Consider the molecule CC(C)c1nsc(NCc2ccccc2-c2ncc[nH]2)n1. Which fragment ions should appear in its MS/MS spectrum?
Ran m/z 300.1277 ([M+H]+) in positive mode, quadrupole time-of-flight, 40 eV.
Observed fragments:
HIGH	157.0767
MID	116.0499, 130.0657, 156.0686
LOW	172.0874
CCS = 168.0
